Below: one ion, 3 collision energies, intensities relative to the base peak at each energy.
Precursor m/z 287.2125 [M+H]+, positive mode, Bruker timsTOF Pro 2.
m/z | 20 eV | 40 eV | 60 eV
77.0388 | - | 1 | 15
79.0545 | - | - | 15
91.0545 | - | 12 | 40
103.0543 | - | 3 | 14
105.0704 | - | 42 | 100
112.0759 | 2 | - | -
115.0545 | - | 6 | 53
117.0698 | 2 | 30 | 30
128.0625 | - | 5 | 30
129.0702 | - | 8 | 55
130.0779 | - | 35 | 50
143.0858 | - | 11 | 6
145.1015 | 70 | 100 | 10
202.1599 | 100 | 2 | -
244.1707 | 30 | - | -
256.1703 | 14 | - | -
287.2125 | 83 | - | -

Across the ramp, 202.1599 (C14H20N+) is the base peak at the low end and 105.0704 (C8H9+) at the high end.
1. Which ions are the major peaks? 256.1703 C17H22NO+; 244.1707 C16H22NO+; 202.1599 C14H20N+; 145.1015 C11H13+; 143.0858 C11H11+; 130.0779 C10H10+; 129.0702 C10H9+; 128.0625 C10H8+
2. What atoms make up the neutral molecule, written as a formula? C18H26N2O
3. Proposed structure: C(CNC)C(=O)N(C1CC1)C1CC(c2ccccc2C)C1
